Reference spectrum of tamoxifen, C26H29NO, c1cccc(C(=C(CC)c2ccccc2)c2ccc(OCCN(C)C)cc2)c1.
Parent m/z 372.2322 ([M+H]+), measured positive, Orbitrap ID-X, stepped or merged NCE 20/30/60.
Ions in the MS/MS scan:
42.0338 3 C2H4N+
44.0494 12 C2H6N+
57.0572 2 C3H7N+
70.0649 8 C4H8N+
72.0805 100 C4H10N+
91.0540 2 C7H7+
129.0697 3 C10H9+
372.2324 20 C26H30NO+
